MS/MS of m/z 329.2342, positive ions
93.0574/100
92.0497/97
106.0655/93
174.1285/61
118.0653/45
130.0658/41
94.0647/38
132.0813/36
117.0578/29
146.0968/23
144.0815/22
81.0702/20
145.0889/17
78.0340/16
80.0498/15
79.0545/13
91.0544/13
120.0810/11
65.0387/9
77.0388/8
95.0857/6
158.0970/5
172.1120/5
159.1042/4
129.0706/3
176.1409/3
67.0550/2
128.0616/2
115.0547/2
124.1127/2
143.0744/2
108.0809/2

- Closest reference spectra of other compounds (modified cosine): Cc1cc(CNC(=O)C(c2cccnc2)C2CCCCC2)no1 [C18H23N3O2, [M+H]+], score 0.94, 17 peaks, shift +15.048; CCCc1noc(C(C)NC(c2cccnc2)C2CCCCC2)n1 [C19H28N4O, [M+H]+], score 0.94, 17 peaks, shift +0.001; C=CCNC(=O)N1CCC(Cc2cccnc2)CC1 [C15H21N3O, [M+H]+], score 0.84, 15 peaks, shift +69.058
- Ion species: [M+H]+
- Exact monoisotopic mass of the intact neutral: 328.2263
- Elemental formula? C19H28N4O
- Major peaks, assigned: 174.1285 C12H16N+, 132.0813 C9H10N+, 130.0658 C9H8N+, 118.0653 C8H8N+, 106.0655 C7H8N+, 94.0647 C6H8N+, 93.0574 C6H7N+, 92.0497 C6H6N+
- Give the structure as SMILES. CC(C)Cc1noc(CNC(c2cccnc2)C2CCCCC2)n1
- Instrument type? Bruker timsTOF Pro 2
- Energy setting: 60 eV
- Collision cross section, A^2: 186.2
